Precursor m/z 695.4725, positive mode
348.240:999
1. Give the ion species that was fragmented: [2M+H]+
2. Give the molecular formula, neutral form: C18H29N5O2
3. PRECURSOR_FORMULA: C36H59N10O4+
4. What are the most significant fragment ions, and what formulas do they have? 348.240 C18H30N5O2+
5. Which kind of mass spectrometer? Bruker timsTOF Pro 2
6. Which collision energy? 20 eV
7. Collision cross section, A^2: 257.6
